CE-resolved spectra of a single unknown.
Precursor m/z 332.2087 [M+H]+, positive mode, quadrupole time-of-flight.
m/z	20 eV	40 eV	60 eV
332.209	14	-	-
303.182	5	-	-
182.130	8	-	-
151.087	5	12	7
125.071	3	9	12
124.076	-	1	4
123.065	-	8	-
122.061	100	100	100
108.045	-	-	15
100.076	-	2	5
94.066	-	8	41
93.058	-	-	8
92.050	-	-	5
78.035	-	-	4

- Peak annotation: 151.087 C8H11N2O+, 125.071 C6H9N2O+, 122.061 C7H8NO+, 108.045 C6H6NO+, 94.066 C6H8N+
- Determine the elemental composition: C17H25N5O2
- Enter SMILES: COc1ccc(CNCC2OCCN(C)C2c2ccnn2C)cn1
